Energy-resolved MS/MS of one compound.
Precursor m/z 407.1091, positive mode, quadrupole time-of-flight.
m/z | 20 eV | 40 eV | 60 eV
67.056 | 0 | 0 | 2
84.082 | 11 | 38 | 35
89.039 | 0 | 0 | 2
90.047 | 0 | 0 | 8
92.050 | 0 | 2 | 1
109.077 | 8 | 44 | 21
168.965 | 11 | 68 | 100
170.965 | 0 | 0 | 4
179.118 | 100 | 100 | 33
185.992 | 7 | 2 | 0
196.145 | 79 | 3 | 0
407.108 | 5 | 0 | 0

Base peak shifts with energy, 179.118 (C10H15N2O+) first, then 168.965 (C7H6Br+) at the top of the ramp.
1. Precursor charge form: [M+H]+
2. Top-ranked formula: C18H23BrN4O2
3. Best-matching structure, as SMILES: CC(C)c1nc(C2(NC(=O)NCc3ccc(Br)cc3)CCCC2)no1
4. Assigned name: 1-[(4-bromophenyl)methyl]-3-{1-[5-(propan-2-yl)-1,2,4-oxadiazol-3-yl]cyclopentyl}urea
